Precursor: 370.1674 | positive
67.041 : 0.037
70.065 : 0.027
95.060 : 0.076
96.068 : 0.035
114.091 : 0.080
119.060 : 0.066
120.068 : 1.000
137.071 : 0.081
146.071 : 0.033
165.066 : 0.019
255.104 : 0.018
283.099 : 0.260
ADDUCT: [M+H]+
CANDIDATE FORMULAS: C19H20FN5O2 (+0.1 ppm), C11H21F6N5O2 (+0.5 ppm), C19H28FNOS2 (+1.3 ppm), C14H20F5N5O (+3.6 ppm); 32 CHNOPSFCl formulas within 5 ppm
FORMULA: C19H20FN5O2
FRAGMENTS: 283.099 C15H12FN4O+; 146.071 C8H8N3+; 119.060 C7H7N2+; 114.091 C6H12NO+; 95.060 C5H7N2+; 67.041 C4H5N+
SMILES: Fc1ccc(-c2noc(-c3ccc(NCCN4CCOCC4)nc3)n2)cc1
NAME: 5-[3-(4-FLUOROPHENYL)-1,2,4-OXADIAZOL-5-YL]-N-[2-(MORPHOLIN-4-YL)ETHYL]PYRIDIN-2-AMINE
INSTRUMENT: Orbitrap ID-X
COLLISION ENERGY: NCE 60
